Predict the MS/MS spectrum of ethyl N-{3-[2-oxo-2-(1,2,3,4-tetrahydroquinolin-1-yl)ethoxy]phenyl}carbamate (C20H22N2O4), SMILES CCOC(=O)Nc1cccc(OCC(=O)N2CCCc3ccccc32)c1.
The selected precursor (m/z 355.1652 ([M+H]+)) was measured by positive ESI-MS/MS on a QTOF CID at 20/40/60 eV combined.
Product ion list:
mz_array = { 118.066,122.061,132.081,133.089,146.097,148.040,174.092,355.166 };
intensity_array = { 0.633,0.159,0.187,0.125,1.000,0.144,0.379,0.497 };
CCS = 182.9
